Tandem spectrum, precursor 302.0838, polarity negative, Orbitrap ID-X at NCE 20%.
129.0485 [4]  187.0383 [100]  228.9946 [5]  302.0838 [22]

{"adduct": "[M-H]-", "neutral_mass": "303.0921", "formula": "C11H18ClN5OS", "fragments": "228.9946 C7H6ClN4OS-, 187.0383 C6H8ClN4O-, 129.0485 C5H9N2S-", "smiles": "CCCCNC(=S)NNC(=O)c1c(Cl)c(C)nn1C", "name": "N-butyl-2-[(4-chloro-1,3-dimethyl-1H-pyrazol-5-yl)carbonyl]hydrazinecarbothioamide"}
